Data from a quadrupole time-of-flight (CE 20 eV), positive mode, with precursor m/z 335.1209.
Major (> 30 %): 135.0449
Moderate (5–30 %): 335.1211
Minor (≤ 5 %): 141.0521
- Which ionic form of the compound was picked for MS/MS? [M+H]+
- Determine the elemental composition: C17H16F2N2O3
- Assigned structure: CC(NC(=O)NCc1ccc2c(c1)OCO2)c1ccc(F)c(F)c1
